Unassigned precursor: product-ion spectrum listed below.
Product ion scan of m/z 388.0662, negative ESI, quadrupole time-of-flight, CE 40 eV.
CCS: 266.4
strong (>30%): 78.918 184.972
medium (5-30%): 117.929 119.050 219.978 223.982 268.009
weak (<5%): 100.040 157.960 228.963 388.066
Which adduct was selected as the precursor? [M-H]-. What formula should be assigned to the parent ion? C18H19BrN3O2-. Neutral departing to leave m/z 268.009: C8H8O. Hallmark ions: 78.918 = bromide. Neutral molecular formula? C18H20BrN3O2. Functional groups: amide; benzene ring; morpholine; pyrazole; aryl bromide. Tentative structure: c1(C2CC2)n[nH]c(C(=O)N2CC(C)OC(c3ccccc3)C2)c1Br.
